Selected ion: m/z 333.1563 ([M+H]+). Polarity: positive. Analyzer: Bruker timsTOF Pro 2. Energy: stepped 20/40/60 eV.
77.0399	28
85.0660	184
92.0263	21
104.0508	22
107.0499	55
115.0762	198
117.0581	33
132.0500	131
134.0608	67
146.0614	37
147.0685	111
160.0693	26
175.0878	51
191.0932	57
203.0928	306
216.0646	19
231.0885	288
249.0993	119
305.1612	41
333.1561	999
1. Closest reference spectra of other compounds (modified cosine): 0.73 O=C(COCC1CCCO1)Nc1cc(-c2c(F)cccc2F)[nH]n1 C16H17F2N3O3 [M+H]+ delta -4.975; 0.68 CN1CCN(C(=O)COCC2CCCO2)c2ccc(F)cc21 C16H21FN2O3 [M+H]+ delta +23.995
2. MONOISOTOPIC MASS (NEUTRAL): 332.1485
3. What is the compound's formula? C16H20N4O4
4. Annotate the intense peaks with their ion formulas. 249.0993 C11H13N4O3+, 231.0885 C11H11N4O2+, 203.0928 C10H11N4O+, 191.0932 C9H11N4O+, 147.0685 C7H7N4+, 115.0762 C6H11O2+, 107.0499 C7H7O+, 85.0660 C5H9O+
5. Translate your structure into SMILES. c1c(NC(=O)COCC2CCCO2)nnn1-c1cccc(OC)c1
